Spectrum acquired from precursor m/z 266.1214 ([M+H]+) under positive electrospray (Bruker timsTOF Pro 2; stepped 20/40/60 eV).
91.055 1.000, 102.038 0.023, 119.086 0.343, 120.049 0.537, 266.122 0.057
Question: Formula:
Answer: C14H19NO2S
Question: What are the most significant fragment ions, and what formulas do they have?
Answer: 120.049 C4H10NOS+; 119.086 C9H11+; 91.055 C7H7+
Question: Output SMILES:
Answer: CCC(C(=O)N1CCS(=O)CC1)c1ccccc1
